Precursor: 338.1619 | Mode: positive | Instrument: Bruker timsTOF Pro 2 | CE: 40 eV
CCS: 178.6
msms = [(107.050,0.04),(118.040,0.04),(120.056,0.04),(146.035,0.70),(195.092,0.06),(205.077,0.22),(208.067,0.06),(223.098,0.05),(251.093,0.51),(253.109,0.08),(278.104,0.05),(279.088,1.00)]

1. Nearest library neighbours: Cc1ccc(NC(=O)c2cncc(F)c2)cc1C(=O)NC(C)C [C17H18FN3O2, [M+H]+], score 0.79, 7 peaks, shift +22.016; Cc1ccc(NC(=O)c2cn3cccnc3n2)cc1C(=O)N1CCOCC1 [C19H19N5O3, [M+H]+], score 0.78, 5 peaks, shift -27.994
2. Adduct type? [M+H]+
3. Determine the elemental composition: C18H19N5O2
4. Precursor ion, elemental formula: C18H20N5O2+
5. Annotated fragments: 279.088 C15H11N4O2+; 253.109 C14H13N4O+; 251.093 C14H11N4O+; 223.098 C13H11N4+; 146.035 C7H4N3O+
6. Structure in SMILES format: Cc1ccc(NC(=O)c2ccc3nncn3c2)cc1C(=O)NC(C)C
